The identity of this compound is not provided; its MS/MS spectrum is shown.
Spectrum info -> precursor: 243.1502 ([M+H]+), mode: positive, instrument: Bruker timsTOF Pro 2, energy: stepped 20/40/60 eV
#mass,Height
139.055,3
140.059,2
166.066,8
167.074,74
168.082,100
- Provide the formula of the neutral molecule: C15H18N2O
- Which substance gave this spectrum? 3-{[phenyl(pyridin-2-yl)methyl]amino}propan-1-ol
- Structure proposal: OCCCNC(c1ccccc1)c1ccccn1
